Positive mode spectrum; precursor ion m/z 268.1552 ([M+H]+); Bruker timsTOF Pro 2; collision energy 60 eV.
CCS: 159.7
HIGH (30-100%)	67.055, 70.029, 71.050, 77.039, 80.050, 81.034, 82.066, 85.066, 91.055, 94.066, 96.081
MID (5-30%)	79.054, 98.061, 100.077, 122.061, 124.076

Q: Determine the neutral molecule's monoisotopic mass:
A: 267.1471
Q: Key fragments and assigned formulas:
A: 81.034 C5H5O+, 77.039 C6H5+, 71.050 C4H7O+
Q: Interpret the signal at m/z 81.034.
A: C5H5O+
Q: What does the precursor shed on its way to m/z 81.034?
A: C9H17NO3
Q: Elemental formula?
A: C14H21NO4
Q: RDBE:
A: 5
Q: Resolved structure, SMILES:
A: COC(=O)C1CCC1C(=O)N1CCOCC2(CC2)C1
